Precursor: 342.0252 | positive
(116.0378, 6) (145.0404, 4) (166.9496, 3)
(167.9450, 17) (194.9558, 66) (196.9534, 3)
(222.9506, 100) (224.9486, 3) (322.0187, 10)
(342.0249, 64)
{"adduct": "[M+H]+", "formula": "C13H13BrFN3O2", "fragments": "322.0187 C13H13BrN3O2+; 222.9506 C8H4BrN2O+", "groups": "amide; alcohol; pyridine; pyrrolidine; pyrazole; aryl bromide", "smiles": "O=C(c1ccc2c(Br)cnn2c1)N1CCC(F)(CO)C1", "instrument": "Bruker timsTOF Pro 2", "collision_energy": "stepped 20/40/60 eV", "ccs": "171.1"}
